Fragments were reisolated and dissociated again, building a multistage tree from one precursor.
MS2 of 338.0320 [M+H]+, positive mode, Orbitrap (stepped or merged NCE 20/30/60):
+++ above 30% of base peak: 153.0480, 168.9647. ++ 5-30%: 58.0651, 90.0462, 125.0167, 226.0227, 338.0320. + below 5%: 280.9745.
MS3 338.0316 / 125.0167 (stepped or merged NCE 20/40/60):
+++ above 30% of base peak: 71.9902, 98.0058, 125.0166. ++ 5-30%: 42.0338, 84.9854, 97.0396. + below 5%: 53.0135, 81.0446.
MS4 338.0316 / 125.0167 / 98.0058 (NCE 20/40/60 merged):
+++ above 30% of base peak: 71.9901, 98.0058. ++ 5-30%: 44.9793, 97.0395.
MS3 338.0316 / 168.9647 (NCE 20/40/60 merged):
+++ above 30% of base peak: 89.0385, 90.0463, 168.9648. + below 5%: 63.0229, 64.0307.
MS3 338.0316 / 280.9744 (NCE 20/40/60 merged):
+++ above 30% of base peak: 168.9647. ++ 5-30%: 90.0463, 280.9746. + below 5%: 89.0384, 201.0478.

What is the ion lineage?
C14H17BrN3S+, minus C9H12BrN gives C5H5N2S+, minus CHN gives C4H4NS+
C14H17BrN3S+, minus C7H11N3S gives C7H6Br+
C14H17BrN3S+, minus C3H7N gives C11H10BrN2S+
{"formula": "C14H16BrN3S", "smiles": "Brc1ccc(CNCCCSc2ncccn2)cc1"}
